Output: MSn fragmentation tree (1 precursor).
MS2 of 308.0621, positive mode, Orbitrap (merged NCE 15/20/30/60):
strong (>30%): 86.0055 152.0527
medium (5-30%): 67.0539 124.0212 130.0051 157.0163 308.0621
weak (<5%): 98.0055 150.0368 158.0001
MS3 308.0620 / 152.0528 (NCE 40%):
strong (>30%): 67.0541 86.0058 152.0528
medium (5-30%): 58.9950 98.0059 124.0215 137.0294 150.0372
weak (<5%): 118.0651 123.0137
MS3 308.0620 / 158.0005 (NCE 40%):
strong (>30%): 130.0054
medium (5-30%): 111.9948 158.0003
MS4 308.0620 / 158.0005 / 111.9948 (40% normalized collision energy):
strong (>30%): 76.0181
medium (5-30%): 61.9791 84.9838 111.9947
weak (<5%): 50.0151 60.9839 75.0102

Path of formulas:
C14H15ClN3OS+, minus C6H5ClN2O gives C8H10NS+
{"adduct": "[M+H]+", "formula": "C14H14ClN3OS", "smiles": "O=C(NC1(c2nccs2)CCCC1)c1ncccc1Cl", "name": "3-chloro-N-[1-(1,3-thiazol-2-yl)cyclopentyl]pyridine-2-carboxamide"}
